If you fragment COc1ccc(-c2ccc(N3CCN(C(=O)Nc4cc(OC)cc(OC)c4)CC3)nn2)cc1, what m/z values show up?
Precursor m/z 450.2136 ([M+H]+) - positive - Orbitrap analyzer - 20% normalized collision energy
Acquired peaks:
over 30%: 271.1552 [C15H19N4O+] 450.2124 [C24H28N5O4+]
5 to 30%: 180.0654 [C9H10NO3+] 297.1348 [C16H17N4O2+]
